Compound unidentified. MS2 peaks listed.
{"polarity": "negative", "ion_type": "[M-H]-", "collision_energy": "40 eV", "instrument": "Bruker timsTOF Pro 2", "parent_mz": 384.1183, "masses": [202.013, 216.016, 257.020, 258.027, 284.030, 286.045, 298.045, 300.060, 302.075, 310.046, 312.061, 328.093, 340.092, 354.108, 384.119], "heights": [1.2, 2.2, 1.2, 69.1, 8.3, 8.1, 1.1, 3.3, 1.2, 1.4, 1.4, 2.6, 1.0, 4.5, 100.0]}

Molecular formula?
C20H20FN3O2S
Connectivity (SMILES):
O=c1[nH]c(CN2CCOC3CCCC32)nc2cc(-c3ccc(F)cc3)sc12
